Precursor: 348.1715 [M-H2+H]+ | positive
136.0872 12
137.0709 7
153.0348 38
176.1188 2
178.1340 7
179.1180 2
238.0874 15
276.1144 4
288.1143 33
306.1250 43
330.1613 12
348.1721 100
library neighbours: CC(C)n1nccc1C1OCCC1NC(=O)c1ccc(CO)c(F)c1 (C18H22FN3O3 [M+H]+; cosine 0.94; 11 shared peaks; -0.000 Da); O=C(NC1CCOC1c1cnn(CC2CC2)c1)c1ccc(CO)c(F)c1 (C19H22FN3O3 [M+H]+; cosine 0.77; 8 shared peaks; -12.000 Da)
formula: C21H23N3O2
fragments: 330.1613 C21H20N3O+; 306.1250 C18H16N3O2+; 288.1143 C18H14N3O+; 276.1144 C17H14N3O+; 137.0709 C7H9N2O+
neutral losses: H2O (water) to 330.1613
smiles: N1(C(=O)Cc2ccccc2)CCC(NCc2ccc(C#N)c(OC)c2)C1
name: 2-methoxy-4-({[1-(2-phenylacetyl)pyrrolidin-3-yl]amino}methyl)benzonitrile
instrument: Bruker timsTOF Pro 2
collision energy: 20 eV
ccs: 186.8
